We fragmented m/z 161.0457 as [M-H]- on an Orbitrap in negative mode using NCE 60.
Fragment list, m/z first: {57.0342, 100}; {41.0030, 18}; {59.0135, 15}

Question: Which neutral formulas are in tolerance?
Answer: C6H10O5 (+0.9 ppm), C7H14S2 (-4.4 ppm)
Question: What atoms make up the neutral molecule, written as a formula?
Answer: C6H10O5
Question: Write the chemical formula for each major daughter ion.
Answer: 59.0135 C2H3O2-, 57.0342 C3H5O-, 41.0030 C2HO-
Question: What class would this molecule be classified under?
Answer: Fatty acids and conjugates
Question: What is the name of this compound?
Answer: Meglutol
Question: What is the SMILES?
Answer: C(C)(O)(CC(=O)O)CC(=O)O
